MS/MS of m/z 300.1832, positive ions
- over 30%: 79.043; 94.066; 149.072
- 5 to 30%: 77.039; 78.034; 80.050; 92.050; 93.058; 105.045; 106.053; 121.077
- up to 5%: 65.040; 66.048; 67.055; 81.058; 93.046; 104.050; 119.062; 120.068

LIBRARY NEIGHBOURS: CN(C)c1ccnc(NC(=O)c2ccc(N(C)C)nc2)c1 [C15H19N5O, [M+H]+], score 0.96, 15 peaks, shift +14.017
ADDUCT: [M+H]+
NEUTRAL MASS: 299.1746
CANDIDATE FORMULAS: C16H21N5O (+4.4 ppm), C12H27ClFN3O2 (-5.5 ppm), C13H27F2NO2S (+9.6 ppm); 15 CHNOPSFCl formulas within 10 ppm
FORMULA: C16H21N5O
PRECURSOR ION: C16H22N5O+
FRAGMENTS: 149.072 C8H9N2O+; 121.077 C7H9N2+; 106.053 C6H6N2+; 94.066 C6H8N+; 93.058 C6H7N+; 92.050 C6H6N+; 80.050 C5H6N+; 79.043 C5H5N+
GROUPS: amide, pyridine, pyrrolidine, imidazole
SMILES: CN(C)c1ccc(C(=O)N2CCC(c3nccn3C)C2)cn1
INSTRUMENT: Bruker timsTOF Pro 2
COLLISION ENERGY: 60 eV
